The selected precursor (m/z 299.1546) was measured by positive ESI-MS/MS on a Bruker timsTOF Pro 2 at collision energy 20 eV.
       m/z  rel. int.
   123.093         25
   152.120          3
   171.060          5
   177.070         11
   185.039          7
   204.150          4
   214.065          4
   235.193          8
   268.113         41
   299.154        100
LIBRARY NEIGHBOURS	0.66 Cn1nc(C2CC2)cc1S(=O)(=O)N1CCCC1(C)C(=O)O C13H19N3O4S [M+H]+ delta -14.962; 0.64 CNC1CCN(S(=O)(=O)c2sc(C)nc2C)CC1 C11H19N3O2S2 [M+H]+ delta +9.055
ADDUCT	[M+H]+
CANDIDATE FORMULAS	C11H27N2O3PS (-2.3 ppm), C11H16F2N8 (+2.4 ppm), C12H27ClN2O2S (-2.9 ppm), C13H22N4O2S (+3.3 ppm); 27 CHNOPSFCl formulas within 10 ppm
FORMULA	C13H22N4O2S
RDBE	5
NAME	[(1-{5H,6H,7H,8H-imidazo[1,2-a]pyridine-2-sulfonyl}pyrrolidin-2-yl)methyl](methyl)amine
SMILES	CNCC1CCCN1S(=O)(=O)c1cn2c(n1)CCCC2
